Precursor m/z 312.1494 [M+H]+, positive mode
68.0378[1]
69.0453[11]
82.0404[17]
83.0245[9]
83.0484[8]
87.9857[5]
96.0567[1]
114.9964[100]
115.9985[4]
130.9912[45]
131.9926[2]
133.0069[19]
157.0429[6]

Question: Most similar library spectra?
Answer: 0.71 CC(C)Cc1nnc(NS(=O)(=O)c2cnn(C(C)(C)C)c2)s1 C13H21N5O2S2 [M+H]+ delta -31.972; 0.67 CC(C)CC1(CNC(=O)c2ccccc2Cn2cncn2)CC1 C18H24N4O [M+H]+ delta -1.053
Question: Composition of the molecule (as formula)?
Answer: C13H21N5O2S
Question: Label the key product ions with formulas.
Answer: 157.0429 C6H9N2OS+, 133.0069 C3H5N2O2S+, 130.9912 C3H3N2O2S+, 114.9964 C3H3N2OS+, 82.0404 C3H4N3+, 69.0453 C3H5N2+
Question: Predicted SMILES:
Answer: CC(C)n1cc(S(=O)(=O)Nc2cnn(C(C)(C)C)c2)cn1
Question: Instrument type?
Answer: Bruker timsTOF Pro 2
Question: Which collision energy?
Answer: 60 eV
Question: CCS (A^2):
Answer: 181.2
